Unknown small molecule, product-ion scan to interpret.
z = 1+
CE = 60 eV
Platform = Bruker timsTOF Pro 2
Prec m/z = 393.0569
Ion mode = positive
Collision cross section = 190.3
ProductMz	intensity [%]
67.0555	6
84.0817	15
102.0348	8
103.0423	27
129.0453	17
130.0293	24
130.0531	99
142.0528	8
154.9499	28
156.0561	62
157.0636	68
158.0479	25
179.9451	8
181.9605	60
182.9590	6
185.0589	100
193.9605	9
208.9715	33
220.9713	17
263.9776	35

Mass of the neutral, [M+H]+ basis: 393.0569 - 1.0073 = 392.0496 Da
Allowing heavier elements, C16H17BrN4O3 fits at +3.1 ppm (RDBE 10).
With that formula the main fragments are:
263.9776 C10H7BrN3O+, loss of C6H11NO2
220.9713 C9H6BrN2+, loss of C7H12N2O3
156.0561 C9H6N3+, loss of C7H12BrNO3
154.9499 C6H4Br+, loss of C10H14N4O3
142.0528 C9H6N2+, loss of C7H12BrN2O3
103.0423 C7H5N+, loss of C9H13BrN3O3
102.0348 C7H4N+, loss of C9H14BrN3O3
84.0817 C5H10N+, loss of C11H8BrN3O3; tetrahydropyridinium (piperidine type)
67.0555 C5H7+, loss of C11H11BrN4O3
Substructure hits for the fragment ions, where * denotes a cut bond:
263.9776 *C(=O)Nc1cnn(-c2ccccc2Br)c1
220.9713 *c1cnn(-c2ccccc2Br)c1
156.0561 *Nc1cnn(-c2ccccc2*)c1
154.9499 *c1ccccc1Br
Candidate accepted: O=C(O)C1CCN(C(=O)Nc2cnn(-c3ccccc3Br)c2)CC1, C16H17BrN4O3.
